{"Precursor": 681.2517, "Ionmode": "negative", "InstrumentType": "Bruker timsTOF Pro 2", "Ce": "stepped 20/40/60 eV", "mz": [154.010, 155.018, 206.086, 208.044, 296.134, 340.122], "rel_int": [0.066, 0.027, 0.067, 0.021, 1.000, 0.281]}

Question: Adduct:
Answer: [2M-H]-
Question: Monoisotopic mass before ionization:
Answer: 341.1297
Question: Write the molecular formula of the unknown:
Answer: C16H23NO5S
Question: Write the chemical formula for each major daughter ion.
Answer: 340.122 C16H22NO5S-, 296.134 C15H22NO3S-, 206.086 C8H16NO3S-
Question: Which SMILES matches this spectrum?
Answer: c1ccc(S(=O)(=O)N2CC(OC(C)(C)CC)C2)cc1CC(=O)O
Question: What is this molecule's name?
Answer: 2-[3-({3-[(2-methylbutan-2-yl)oxy]azetidin-1-yl}sulfonyl)phenyl]acetic acid
